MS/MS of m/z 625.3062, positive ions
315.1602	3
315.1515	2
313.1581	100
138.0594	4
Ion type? [2M+H]+. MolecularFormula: C15H24N2O3S. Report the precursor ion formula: C30H49N4O6S2+. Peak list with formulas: 313.1581 C15H25N2O3S+; 138.0594 C4H12NO2S+. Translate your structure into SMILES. Cc1cc(C)cc(CCNC(=O)NCCCS(C)(=O)=O)c1. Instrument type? Bruker timsTOF Pro 2. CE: 20 eV. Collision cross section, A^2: 244.7.
